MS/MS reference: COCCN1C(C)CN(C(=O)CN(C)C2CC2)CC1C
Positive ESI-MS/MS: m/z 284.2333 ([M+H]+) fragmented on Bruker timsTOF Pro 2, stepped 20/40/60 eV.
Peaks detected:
84.0811 30 C5H10N+
86.0967 100 C5H12N+
112.0764 5 C6H10NO+
141.1027 3 C7H13N2O+
169.1342 30 C9H17N2O+
211.1440 8 C11H19N2O2+
284.2335 56 C15H30N3O2+
